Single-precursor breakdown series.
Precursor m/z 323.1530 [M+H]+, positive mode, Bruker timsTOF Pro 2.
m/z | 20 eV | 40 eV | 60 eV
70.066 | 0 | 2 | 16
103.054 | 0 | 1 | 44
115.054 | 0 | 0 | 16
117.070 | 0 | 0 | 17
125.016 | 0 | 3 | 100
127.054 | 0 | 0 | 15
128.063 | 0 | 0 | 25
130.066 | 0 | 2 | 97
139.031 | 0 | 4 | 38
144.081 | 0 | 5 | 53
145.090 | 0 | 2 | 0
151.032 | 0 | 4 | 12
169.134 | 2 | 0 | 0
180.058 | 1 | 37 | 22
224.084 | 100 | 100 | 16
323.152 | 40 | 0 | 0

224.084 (C12H15ClNO+) rules the low-energy spectrum, and 125.016 (C7H6Cl+) rules the high-energy one.
Suggest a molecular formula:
C17H23ClN2O2
Proposed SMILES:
CC(C(=O)N1CCCC1)N1CCOC(c2ccccc2Cl)C1
